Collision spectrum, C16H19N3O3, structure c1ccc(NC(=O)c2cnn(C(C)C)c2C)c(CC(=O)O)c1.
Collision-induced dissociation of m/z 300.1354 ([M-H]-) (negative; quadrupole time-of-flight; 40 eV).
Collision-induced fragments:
```
81.045 = 100 = C4H5N2-
106.066 = 25 = C7H8N-
107.061 = 10 = C6H7N2-
123.093 = 98 = C7H11N2-
```
